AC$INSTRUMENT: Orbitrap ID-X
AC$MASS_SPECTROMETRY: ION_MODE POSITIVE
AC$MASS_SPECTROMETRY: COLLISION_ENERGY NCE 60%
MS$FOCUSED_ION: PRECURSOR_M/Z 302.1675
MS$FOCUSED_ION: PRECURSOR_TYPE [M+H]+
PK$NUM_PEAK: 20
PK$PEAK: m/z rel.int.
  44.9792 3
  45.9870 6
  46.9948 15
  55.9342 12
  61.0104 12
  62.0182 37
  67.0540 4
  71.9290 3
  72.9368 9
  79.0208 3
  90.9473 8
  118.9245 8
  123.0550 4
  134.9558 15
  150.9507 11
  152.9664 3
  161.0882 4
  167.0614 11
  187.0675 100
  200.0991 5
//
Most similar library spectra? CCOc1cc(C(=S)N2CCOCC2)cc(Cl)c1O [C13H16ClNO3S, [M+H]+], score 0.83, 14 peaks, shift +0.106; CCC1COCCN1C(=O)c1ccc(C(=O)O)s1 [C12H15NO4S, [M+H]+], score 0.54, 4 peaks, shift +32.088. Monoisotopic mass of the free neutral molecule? 301.1602. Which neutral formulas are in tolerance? C14H21F2N3O2 (+0.1 ppm), C9H19N9O3 (-2.9 ppm), C17H20FN3O (+3.9 ppm); 10 CHNOPSFCl formulas within 5 ppm. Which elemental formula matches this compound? C14H21F2N3O2. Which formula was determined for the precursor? C14H22F2N3O2+. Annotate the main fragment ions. 200.0991 C9H12F2N3+, 187.0675 C8H9F2N2O+, 167.0614 C8H8FN2O+. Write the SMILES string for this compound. Cc1nn(CC(F)F)c(C)c1C(=O)N(C)C1CCCOC1.
